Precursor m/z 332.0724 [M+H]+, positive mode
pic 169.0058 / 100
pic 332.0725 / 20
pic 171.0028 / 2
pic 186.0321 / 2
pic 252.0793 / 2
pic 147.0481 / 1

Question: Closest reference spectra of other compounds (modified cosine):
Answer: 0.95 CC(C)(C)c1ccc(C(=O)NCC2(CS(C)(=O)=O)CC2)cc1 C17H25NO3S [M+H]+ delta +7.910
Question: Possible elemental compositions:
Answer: C14H18ClNO4S (+1.9 ppm), C10H16F2NO7P (+5.7 ppm), C9H18FN3O5S2 (-6.2 ppm); 80 CHNOPSFCl formulas within 10 ppm
Question: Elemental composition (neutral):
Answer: C14H18ClNO4S
Question: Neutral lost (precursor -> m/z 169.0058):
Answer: C6H13NO2S
Question: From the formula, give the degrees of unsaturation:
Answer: 6
Question: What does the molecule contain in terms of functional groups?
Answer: amide; sulfone; methoxy; benzene ring; aryl chloride
Question: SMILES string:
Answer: COc1cc(Cl)ccc1C(=O)NCC1(CS(C)(=O)=O)CC1
Question: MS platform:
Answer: Bruker timsTOF Pro 2
Question: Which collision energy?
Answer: 20 eV
Question: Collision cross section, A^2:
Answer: 173.4
